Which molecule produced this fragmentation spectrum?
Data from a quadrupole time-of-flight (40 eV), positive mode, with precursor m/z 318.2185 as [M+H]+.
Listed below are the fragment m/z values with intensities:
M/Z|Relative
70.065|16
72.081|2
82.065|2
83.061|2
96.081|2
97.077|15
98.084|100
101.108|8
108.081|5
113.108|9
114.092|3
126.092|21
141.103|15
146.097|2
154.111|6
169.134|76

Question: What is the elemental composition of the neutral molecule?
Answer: C18H27N3O2
Question: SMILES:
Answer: CCc1cccc(NC(=O)CN2CCN(C3CCOC3)CC2)c1
